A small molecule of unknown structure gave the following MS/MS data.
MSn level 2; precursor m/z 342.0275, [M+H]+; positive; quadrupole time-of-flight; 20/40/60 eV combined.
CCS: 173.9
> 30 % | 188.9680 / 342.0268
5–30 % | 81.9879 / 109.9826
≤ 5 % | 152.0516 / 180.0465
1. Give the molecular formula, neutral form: C14H12FNO4S2
2. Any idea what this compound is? 6-fluoro-4-(4-methanesulfonylthiophene-2-carbonyl)-3,4-dihydro-2H-1,4-benzoxazine
3. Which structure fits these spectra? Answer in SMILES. CS(=O)(=O)c1csc(C(=O)N2CCOc3ccc(F)cc32)c1
